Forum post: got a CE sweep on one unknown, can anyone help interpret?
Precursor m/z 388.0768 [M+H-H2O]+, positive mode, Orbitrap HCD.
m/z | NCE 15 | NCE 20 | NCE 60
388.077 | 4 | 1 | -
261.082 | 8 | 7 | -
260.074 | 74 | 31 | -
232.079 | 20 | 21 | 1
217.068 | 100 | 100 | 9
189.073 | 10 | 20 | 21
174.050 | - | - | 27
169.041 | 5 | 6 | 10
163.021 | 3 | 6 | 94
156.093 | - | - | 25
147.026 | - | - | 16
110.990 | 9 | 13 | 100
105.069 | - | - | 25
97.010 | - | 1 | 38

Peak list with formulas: 260.074 C14H14NO2S+, 232.079 C13H14NOS+, 163.021 C9H7OS+, 147.026 C9H7S+, 105.069 C8H9+
What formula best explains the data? C20H20ClNO4S
Best-matching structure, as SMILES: CC(C)(Oc1ccc(Cl)cc1)C(=O)NCC(O)c1ccc(-c2ccsc2)o1
